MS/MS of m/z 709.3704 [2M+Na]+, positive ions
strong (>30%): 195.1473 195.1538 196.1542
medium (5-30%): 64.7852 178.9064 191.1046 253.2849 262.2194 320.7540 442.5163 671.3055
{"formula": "C19H25N3O3", "fragments": "195.1473 C9H20N2NaO+", "smiles": "COc1cc(C#N)ccc1OCC(=O)N1CCCC1CN1CCCC1", "instrument": "Bruker timsTOF Pro 2", "collision_energy": "60 eV", "ccs": "268.1"}
